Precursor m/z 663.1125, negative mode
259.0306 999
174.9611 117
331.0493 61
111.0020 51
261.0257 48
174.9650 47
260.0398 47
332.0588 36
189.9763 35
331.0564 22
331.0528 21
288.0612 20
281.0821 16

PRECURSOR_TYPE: [2M-H]-. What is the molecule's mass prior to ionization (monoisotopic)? 332.0598. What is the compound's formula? C13H17ClN2O4S. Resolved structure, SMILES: O=C(O)CCN1CCN(S(=O)(=O)c2ccc(Cl)cc2)CC1. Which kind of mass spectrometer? Bruker timsTOF Pro 2. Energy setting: 60 eV. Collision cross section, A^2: 225.9.
